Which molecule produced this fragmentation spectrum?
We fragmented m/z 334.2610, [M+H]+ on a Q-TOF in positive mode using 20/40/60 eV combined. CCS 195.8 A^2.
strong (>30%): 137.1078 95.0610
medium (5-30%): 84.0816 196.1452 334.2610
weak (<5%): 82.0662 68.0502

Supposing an [M+H]+ ion, M works out to 334.2610 - 1.0073 = 333.2537 Da.
For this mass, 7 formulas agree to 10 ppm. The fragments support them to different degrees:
C15H32FN5O2 -0.8 ppm, 10%
C16H36N3O2P -2.4 ppm, 10%
C18H31N5O +2.6 ppm, 100%
C15H35N5OS -7.5 ppm, 10%
Preferred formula C18H31N5O -- +2.6 ppm, RDBE 6, strongest fragment support.
Fragments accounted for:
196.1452 C10H18N3O+, loss of C8H14N2
137.1078 C8H13N2+, loss of C10H19N3O
95.0610 C5H7N2+, loss of C13H25N3O
84.0816 C5H10N+, loss of C13H22N4O
Fragments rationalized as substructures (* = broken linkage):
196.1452 *N1CCN(C(=O)C2CCCN2C)CC1
137.1078 *Cc1cn(C(C)C)nc1C
95.0610 *Cc1cn(*)nc1C
84.0816 *C1CCCN1C
The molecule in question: 1-{[3-methyl-1-(propan-2-yl)-1H-pyrazol-4-yl]methyl}-4-(1-methylpyrrolidine-2-carbonyl)piperazine (C18H31N5O), SMILES Cc1nn(C(C)C)cc1CN1CCN(C(=O)C2CCCN2C)CC1.
